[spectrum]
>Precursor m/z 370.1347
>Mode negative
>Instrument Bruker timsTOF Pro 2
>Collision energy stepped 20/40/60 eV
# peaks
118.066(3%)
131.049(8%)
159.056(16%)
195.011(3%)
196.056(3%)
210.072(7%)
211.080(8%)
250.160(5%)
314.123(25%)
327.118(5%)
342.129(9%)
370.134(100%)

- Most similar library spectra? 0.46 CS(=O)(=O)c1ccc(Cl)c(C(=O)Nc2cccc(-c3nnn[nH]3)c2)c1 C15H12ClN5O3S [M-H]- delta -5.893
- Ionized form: [M-H]-
- Monoisotopic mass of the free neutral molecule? 371.1416
- what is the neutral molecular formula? C18H21N5O2S
- Best-matching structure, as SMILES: Cc1c(C)c(C)c(C)c(C)c1S(=O)(=O)Nc1cccc(-c2nnn[nH]2)c1
- Give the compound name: 2,3,4,5,6-pentamethyl-N-[3-(1H-1,2,3,4-tetrazol-5-yl)phenyl]benzene-1-sulfonamide
